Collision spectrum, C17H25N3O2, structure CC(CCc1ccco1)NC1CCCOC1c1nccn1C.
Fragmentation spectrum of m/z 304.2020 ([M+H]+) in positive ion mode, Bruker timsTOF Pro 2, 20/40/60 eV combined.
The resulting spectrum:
304.2028 100 C17H26N3O2+
95.0608 71 C5H7N2+
165.1030 70 C9H13N2O+
81.0338 16 C5H5O+
137.0713 13 C7H9N2O+
97.0756 8 C5H9N2+
123.0556 7 C6H7N2O+
135.0921 6 C8H11N2+
222.1495 6 C13H20NO2+
137.1077 5 C8H13N2+
83.0608 5 C4H7N2+
234.1606 5 C13H20N3O+
109.0767 5 C6H9N2+
286.1916 4 C17H24N3O+
182.1290 4 C9H16N3O+
147.0922 3 C9H11N2+
81.0450 3 C4H5N2+
192.1385 3 C12H18NO+
107.0608 3 C6H7N2+
208.1341 2 C12H18NO2+
CCS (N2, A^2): 166.8
